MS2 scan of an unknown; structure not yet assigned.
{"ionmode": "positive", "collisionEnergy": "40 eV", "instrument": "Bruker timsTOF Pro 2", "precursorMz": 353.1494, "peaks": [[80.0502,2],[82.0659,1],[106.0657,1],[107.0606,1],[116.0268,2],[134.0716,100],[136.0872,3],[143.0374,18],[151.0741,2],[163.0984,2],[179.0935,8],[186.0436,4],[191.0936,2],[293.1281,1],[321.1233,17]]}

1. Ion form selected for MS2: [M+H]+
2. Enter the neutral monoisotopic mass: 352.1415
3. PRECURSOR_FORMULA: C15H22ClN6O2+
4. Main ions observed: 321.1233 C14H18ClN6O+, 186.0436 C7H9ClN3O+, 179.0935 C8H11N4O+, 143.0374 C6H8ClN2+, 134.0716 C7H8N3+
5. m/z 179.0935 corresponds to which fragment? C8H11N4O+
6. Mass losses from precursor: CH4O (methanol) to 321.1233
7. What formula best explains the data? C15H21ClN6O2
8. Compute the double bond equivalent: 8
9. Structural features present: amide; methoxy; pyrazole; aryl chloride
10. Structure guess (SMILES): COCc1nc2n(n1)CC(NC(=O)Cn1nc(C)c(Cl)c1C)CC2
